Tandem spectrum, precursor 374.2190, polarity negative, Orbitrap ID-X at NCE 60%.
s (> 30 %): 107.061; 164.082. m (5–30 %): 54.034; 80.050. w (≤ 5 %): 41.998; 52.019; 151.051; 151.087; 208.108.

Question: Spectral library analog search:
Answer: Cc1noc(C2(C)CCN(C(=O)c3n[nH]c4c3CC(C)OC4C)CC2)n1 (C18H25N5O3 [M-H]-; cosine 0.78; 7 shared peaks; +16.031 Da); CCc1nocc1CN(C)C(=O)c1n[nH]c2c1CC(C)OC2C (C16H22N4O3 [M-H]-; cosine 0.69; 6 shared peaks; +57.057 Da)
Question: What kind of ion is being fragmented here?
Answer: [M-H]-
Question: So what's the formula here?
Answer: C19H29N5O3
Question: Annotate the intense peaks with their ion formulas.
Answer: 164.082 C8H10N3O-, 107.061 C6H7N2-, 54.034 C3H4N-
Question: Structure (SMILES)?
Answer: COCCn1nc(C)c(CN(C)C(=O)c2n[nH]c3c2CC(C)OC3C)c1C
